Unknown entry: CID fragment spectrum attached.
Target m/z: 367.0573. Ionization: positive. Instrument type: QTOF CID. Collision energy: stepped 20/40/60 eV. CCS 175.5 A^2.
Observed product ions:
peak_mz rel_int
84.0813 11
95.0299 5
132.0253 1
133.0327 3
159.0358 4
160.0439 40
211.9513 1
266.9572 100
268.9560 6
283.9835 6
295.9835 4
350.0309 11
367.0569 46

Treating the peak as [M+H]+ leaves a neutral of 367.0573 - 1.0073 = 366.0500 Da.
Allowing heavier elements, C15H16BrFN4O fits at +2.4 ppm (RDBE 9).
What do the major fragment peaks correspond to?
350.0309 C15H14BrFN3O+, loss of ammonia (H3N)
283.9835 C10H8BrFN3O+, loss of C5H9N
266.9572 C10H5BrFN2O+, loss of C5H12N2
160.0439 C9H5FN2+, loss of C6H12BrN2O
84.0813 C5H10N+, loss of C10H7BrFN3O; tetrahydropyridinium (piperidine type)
Correct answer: NC1CCN(C(=O)c2nn(-c3ccc(F)cc3)cc2Br)CC1 with formula C15H16BrFN4O
